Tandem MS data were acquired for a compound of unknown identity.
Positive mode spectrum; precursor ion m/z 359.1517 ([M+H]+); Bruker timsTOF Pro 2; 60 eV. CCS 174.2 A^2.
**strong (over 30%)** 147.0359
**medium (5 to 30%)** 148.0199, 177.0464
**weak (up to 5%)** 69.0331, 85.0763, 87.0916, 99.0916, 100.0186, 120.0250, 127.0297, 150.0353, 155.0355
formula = C18H19FN4O3
smiles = O=C(Cn1cnc2cccc(F)c2c1=O)N1CCN(C(=O)C2CC2)CC1
